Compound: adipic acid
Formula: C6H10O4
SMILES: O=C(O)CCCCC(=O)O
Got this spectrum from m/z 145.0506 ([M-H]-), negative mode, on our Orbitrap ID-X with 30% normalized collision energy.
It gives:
#1 81.0341,278
#2 83.0498,1000
#3 101.0604,805
#4 145.0504,53
